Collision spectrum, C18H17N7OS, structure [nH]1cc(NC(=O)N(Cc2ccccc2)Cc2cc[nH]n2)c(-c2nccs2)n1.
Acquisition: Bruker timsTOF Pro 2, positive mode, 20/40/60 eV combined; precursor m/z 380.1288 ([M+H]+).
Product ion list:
mz <- c(81.0450, 91.0545, 137.0177, 188.1191, 193.0188, 195.0155)
intensity <- c(66, 562, 214, 960, 999, 67)
annotation <- c("C4H5N2+", "C7H7+", NA, "C11H14N3+", "C7H5N4OS+", NA)
